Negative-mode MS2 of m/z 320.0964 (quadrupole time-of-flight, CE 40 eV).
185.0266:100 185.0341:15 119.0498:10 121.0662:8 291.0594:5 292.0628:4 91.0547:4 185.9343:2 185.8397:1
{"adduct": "[M-H]-", "candidate_formulas": "C16H19NO4S (+0.6 ppm), C9H19N7O2S2 (-1.5 ppm), C17H20FNS2 (+4.8 ppm), C12H12F5N5 (+7.4 ppm), C13H23NO4S2 (-9.9 ppm); 50 CHNOPSFCl formulas within 10 ppm", "formula": "C16H19NO4S", "fragments": "292.0628 C14H14NO4S-; 291.0594 C14H13NO4S-; 185.0266 C8H9O3S-; 121.0662 C8H9O-; 119.0498 C8H7O-; 91.0547 C7H7-", "groups": "methoxy, aniline nitrogen, sulfonamide, benzene ring", "smiles": "CCOc1ccc(NS(=O)(=O)c2cc(C)ccc2OC)cc1"}
